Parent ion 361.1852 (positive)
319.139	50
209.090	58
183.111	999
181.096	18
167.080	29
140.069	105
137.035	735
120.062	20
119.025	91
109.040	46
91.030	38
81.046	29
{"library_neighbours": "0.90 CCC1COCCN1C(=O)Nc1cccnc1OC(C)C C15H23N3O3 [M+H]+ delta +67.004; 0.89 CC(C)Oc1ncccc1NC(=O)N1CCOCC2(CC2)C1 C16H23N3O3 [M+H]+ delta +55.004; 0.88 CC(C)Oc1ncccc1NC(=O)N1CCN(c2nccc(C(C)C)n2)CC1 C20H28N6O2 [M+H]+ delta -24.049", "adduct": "[M+H]+", "formula": "C16H23F3N4O2", "groups": "tertiary amine, urea, pyridine, piperazine, trifluoromethyl", "smiles": "CC(C)Oc1ncccc1NC(=O)N1CCN(C(C)C(F)(F)F)CC1", "instrument": "Bruker timsTOF Pro 2", "collision_energy": "stepped 20/40/60 eV", "ccs": "186.6"}
